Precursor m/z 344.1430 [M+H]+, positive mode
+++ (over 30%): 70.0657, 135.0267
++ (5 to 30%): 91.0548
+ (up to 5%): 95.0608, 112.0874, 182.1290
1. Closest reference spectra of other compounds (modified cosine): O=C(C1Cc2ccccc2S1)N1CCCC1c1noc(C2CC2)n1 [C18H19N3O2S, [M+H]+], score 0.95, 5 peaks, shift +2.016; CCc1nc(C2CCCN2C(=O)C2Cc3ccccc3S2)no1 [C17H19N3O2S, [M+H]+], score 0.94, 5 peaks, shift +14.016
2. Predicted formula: C18H21N3O2S
3. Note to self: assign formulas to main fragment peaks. 135.0267 C8H7S+; 112.0874 C5H10N3+; 91.0548 C7H7+; 70.0657 C4H8N+
4. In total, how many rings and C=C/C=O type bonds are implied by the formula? 10
5. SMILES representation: C(=O)(C1Cc2ccccc2S1)N1CCCC1c1noc(C(C)C)n1
6. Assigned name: 3-[1-(2,3-dihydro-1-benzothiophene-2-carbonyl)pyrrolidin-2-yl]-5-(propan-2-yl)-1,2,4-oxadiazole
7. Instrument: Bruker timsTOF Pro 2
8. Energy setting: 40 eV
9. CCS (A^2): 176.8
